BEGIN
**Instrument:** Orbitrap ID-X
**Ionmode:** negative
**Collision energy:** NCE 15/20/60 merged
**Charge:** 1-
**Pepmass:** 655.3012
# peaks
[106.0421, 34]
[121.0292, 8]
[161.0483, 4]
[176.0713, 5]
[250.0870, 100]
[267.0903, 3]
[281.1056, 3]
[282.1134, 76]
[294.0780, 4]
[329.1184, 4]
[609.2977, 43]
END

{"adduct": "[M+HCOO]-", "neutral_mass": "610.3043", "formula": "C37H42N2O6", "class": "Benzylisoquinolines", "name": "Liensinine", "smiles": "COc1cc2c(cc1OC)C(Cc1ccc(O)c(Oc3cc4c(cc3OC)CCN(C)C4Cc3ccc(O)cc3)c1)N(C)CC2", "main_genus": "Nelumbo"}
